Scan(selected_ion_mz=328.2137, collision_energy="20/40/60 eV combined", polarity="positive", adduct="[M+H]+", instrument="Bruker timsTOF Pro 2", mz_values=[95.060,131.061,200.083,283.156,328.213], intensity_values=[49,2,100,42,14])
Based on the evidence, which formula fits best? C18H25N5O
Structure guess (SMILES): Cc1cc(C)n(-c2ccc(C(=O)NCC(C3CC3)N(C)C)cn2)n1
Library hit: N-[2-cyclopropyl-2-(dimethylamino)ethyl]-6-(3,5-dimethyl-1H-pyrazol-1-yl)pyridine-3-carboxamide
